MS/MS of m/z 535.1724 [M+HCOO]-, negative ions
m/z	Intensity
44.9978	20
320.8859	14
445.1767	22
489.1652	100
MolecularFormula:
C23H22F4N6O2
Neutral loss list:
CH2O2 (formic acid from the adduct) to 489.1652
Can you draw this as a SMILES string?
Cc1cc(C(C)Nc2nccc(N3C(=O)OCC3C(C)F)n2)ncc1-c1ccnc(C(F)(F)F)c1
Instrument:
Orbitrap ID-X
Energy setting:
15% (normalized)
